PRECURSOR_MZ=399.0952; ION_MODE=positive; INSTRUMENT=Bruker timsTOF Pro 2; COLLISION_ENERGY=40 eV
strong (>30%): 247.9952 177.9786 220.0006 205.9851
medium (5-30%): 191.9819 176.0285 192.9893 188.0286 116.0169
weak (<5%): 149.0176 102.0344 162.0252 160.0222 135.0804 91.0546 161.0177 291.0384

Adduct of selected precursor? [M+H]+
State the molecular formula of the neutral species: C19H18N4O2S2
Tentative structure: Cc1cccc(OCCNC(=O)CSc2nnc3sc4ccccc4n23)c1
